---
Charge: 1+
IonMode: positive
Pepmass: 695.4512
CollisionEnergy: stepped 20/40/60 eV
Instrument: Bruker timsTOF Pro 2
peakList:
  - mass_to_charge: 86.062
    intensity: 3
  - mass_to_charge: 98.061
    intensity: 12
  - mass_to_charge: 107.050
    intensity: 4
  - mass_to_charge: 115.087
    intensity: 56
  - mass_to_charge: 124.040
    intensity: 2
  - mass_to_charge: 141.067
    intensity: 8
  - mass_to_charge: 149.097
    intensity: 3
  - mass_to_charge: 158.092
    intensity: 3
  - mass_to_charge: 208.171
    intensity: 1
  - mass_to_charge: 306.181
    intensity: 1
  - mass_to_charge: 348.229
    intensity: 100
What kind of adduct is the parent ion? [2M+H]+. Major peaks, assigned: 348.229 C19H30N3O3+, 115.087 C5H11N2O+, 98.061 C5H8NO+. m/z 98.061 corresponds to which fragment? C5H8NO+. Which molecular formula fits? C19H29N3O3. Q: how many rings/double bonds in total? 7. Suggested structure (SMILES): CC(CCc1ccc(OC(C)C)cc1)NC(=O)N1CCC(C(N)=O)C1.
